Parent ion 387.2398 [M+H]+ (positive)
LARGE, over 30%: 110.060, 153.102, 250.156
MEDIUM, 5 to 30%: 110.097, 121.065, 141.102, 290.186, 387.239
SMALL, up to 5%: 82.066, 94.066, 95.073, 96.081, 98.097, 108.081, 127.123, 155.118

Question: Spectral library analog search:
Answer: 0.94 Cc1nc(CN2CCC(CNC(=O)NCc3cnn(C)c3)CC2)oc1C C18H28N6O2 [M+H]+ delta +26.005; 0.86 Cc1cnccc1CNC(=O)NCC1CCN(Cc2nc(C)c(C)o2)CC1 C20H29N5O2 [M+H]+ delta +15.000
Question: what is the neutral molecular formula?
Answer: C21H30N4O3
Question: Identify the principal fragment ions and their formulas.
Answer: 250.156 C13H20N3O2+, 153.102 C8H13N2O+, 110.060 C6H8NO+
Question: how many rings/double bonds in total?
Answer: 9
Question: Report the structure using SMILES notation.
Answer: Cc1nc(CN2CCC(CNC(=O)NCc3cccc(CO)c3)CC2)oc1C
Question: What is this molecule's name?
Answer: 3-({1-[(4,5-dimethyl-1,3-oxazol-2-yl)methyl]piperidin-4-yl}methyl)-1-{[3-(hydroxymethyl)phenyl]methyl}urea
Question: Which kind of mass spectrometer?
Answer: Bruker timsTOF Pro 2
Question: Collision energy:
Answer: stepped 20/40/60 eV
Question: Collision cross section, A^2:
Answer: 191.0
